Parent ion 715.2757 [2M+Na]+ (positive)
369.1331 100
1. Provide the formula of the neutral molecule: C20H18N4O2
2. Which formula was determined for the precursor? C40H36N8NaO4+
3. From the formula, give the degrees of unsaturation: 14
4. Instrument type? Bruker timsTOF Pro 2
5. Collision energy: 40 eV
6. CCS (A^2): 254.5
